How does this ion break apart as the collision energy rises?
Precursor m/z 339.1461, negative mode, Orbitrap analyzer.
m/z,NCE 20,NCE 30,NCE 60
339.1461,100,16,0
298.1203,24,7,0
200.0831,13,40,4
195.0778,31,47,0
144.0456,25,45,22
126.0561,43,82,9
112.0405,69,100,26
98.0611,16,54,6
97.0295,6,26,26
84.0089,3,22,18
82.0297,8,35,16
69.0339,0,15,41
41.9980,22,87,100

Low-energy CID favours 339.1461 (C18H19N4O3-), whereas high-energy CID favours 41.9980 (CNO-).
Adduct: [M-H]-
Fragments: 200.0831 C11H10N3O-, 195.0778 C9H11N2O3-, 144.0456 C9H6NO-, 126.0561 C6H8NO2-, 98.0611 C5H8NO-, 84.0089 C3H2NO2-, 82.0297 C4H4NO-, 41.9980 CNO-
Formula: C18H20N4O3
Smiles: c1cc(-n2cccn2)ccc1C(O)CNC(=O)Cc1c(C)noc1C
Name: 2-(3,5-dimethyl-1,2-oxazol-4-yl)-N-{2-hydroxy-2-[4-(1H-pyrazol-1-yl)phenyl]ethyl}acetamide
